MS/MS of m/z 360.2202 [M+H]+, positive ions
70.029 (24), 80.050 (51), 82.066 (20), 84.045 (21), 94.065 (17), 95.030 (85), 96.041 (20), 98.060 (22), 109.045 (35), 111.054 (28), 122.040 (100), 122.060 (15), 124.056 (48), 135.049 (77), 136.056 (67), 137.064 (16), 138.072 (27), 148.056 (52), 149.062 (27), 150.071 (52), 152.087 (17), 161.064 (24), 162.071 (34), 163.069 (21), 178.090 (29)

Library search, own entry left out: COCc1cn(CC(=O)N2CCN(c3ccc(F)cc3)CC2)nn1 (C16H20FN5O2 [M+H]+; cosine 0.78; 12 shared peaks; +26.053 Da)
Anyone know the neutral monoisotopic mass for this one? 359.2121
Molecular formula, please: C19H26FN5O
Formula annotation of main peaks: 150.071 C9H9FN+; 148.056 C9H7FN+; 136.056 C8H7FN+; 135.049 C8H6FN+; 124.056 C7H7FN+; 122.040 C7H5FN+; 95.030 C6H4F+; 80.050 C5H6N+
Notable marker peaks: 109.045 = fluorobenzyl
Which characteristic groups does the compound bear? amide, aniline nitrogen, benzene ring, piperazine, aryl fluoride
Compound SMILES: CC(C)CCn1cc(C(=O)N2CCN(c3cccc(F)c3)CC2C)nn1
Which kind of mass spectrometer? Bruker timsTOF Pro 2
Collision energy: 60 eV
Collision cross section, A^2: 193.7
